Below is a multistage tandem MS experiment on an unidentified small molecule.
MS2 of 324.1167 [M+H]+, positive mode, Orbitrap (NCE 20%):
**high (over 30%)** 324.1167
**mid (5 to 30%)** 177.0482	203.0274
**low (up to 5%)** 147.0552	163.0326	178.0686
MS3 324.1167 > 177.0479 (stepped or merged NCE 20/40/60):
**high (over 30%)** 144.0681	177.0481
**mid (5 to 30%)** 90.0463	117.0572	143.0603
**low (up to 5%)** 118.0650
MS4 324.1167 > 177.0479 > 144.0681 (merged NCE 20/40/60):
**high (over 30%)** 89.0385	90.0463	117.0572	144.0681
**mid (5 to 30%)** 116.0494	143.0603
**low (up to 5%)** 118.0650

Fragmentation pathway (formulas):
C18H18N3OS+ -(C9H9NO)-> C9H9N2S+ -(HS)-> C9H8N2+
{"formula": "C18H17N3OS", "smiles": "CCc1ccc(NC(=O)CSc2ncnc3ccccc23)cc1"}
